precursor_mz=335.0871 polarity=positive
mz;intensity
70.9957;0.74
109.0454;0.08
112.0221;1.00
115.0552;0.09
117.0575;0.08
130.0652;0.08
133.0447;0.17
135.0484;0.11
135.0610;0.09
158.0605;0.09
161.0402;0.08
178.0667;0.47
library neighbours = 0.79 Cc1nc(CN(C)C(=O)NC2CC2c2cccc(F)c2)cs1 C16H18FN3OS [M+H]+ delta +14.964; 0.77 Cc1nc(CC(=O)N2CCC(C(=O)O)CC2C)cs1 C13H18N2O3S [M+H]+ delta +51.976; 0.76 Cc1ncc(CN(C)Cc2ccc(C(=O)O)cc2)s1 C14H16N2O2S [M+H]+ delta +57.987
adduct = [M+H]+
neutral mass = 334.0787
formula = C16H15FN2O3S
precursor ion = C16H16FN2O3S+
diagnostic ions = 109.0454 = fluorobenzyl
rdbe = 10
smiles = Cc1nc(CC(=O)N2CCc3c(F)ccc(C(=O)O)c3C2)cs1
name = 5-fluoro-2-[2-(2-methyl-1,3-thiazol-4-yl)acetyl]-1,2,3,4-tetrahydroisoquinoline-8-carboxylic acid
instrument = Bruker timsTOF Pro 2
collision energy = 60 eV
ccs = 176.5
